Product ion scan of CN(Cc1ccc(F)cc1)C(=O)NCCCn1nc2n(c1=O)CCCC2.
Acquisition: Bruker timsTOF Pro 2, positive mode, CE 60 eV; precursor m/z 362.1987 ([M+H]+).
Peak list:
strong (>30%): 152.0828 109.0457
medium (5-30%): 180.1143 82.0658 83.0301 140.0825
weak (<5%): 178.0986
